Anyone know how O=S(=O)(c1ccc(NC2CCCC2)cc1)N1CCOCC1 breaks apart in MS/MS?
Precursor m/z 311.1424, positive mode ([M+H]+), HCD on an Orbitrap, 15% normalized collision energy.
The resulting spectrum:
**Dominant [> 30 %]** 224.0741
**Intermediate [5–30 %]** 156.0113; 160.1120; 176.1071; 243.0799; 311.1424
**Minor [≤ 5 %]** 86.0599
